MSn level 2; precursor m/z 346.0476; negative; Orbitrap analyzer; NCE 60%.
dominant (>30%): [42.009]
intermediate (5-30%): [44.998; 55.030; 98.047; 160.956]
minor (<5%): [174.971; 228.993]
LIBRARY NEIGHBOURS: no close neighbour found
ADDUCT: [M+HCOO]-
FORMULA: C11H13Cl2N5O
GROUPS: benzene ring; aryl chloride
SMILES: CCOc1c(Cl)cc(Cl)cc1CNc1nnnn1C
